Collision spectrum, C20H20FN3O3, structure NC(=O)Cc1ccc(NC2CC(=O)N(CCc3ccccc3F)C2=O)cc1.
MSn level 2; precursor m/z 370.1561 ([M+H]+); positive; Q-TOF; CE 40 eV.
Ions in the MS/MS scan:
103.055 5
104.050 3
105.057 7
105.070 4
106.065 50
123.061 26
130.066 2
132.081 27
133.053 15
150.080 3
158.061 5
160.076 5
161.072 9
177.103 37
203.082 7
283.125 3
325.136 100
Ion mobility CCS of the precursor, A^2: 185.8
